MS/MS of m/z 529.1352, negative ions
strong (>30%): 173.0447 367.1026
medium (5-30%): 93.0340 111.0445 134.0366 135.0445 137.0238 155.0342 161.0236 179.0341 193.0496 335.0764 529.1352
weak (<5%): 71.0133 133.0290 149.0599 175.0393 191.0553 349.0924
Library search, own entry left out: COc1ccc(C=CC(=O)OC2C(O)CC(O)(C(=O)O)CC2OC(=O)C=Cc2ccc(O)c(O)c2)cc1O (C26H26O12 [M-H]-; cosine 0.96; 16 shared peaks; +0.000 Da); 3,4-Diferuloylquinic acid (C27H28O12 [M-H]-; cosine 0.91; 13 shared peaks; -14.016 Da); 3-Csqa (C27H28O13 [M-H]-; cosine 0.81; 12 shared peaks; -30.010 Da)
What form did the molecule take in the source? [M-H]-
Formula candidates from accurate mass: C26H26O12 (+0.1 ppm), C25H27ClF4N2O2S (+1.3 ppm), C29H16F2N8O (+1.8 ppm), C21H34ClF2N2O3PS2 (+3.7 ppm), C16H36Cl2N4O7S2 (+4.2 ppm); 301 CHNOPSFCl formulas within 5 ppm
Empirical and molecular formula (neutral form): C26H26O12
What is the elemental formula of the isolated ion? C26H25O12-
Report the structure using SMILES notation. c1c(C=CC(=O)OC2C(O)CC(O)(C(=O)O)CC2OC(=O)C=Cc2ccc(O)c(OC)c2)ccc(O)c1O
Record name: 4-Caffeoyl-5-feruloylquinic acid
Organism(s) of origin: Coffea canephora
Which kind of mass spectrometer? Orbitrap ID-X
Collision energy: merged NCE 20/30/60
